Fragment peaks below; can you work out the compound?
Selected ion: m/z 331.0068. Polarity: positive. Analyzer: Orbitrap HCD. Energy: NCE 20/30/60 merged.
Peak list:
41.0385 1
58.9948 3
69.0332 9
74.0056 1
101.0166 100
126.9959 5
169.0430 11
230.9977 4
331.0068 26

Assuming [M+H]+, subtracting the adduct gives 331.0068 - 1.0073 = 329.9995 Da for the neutral.
Of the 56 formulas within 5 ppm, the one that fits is C13H12Cl2N2O2S (-0.4 ppm, RDBE 8).
Main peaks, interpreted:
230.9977 C10H9Cl2O2+, loss of C3H4N2S
169.0430 C7H9N2OS+, loss of C6H4Cl2O
126.9959 C4H3N2OS+, loss of C9H10Cl2O
101.0166 C3H5N2S+, loss of C10H8Cl2O2
69.0332 C4H5O+, loss of C9H8Cl2N2OS
For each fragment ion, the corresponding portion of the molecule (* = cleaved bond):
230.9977 *C(=O)CCCOc1ccc(Cl)cc1Cl
169.0430 *CCCC(=O)Nc1nccs1
126.9959 *C(=O)Nc1nccs1
101.0166 *Nc1nccs1
Taken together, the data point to O=C(CCCOc1ccc(Cl)cc1Cl)Nc1nccs1 (C13H12Cl2N2O2S).
